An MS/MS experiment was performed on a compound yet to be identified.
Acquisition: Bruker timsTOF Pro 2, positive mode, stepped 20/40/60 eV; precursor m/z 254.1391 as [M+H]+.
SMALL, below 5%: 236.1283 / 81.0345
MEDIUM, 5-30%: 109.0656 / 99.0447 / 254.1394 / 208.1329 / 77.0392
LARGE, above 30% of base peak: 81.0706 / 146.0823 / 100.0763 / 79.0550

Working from [M+H]+: M = 254.1391 - 1.0073 = 253.1318 Da.
We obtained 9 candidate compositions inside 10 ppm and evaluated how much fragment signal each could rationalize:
C13H19NO4 +1.6 ppm, 97%
C11H21F2NOS +2.5 ppm, 54%
C7H20N5O3P +5.7 ppm, 81%
C11H16FN5O -8.2 ppm, 76%
C13H19NO4 is favoured by the fragmentation data (+1.6 ppm; RDBE 5).
Explained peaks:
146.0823 C6H12NO3+, loss of C7H8O
109.0656 C7H9O+, loss of C6H11NO3
100.0763 C5H10NO+, loss of C8H10O3
81.0706 C6H9+, loss of C7H11NO4
79.0550 C6H7+, loss of C7H13NO4
Confirmed: O=C(NC1(C(=O)O)CCOCC1)C1CC=CCC1 (C13H19NO4).
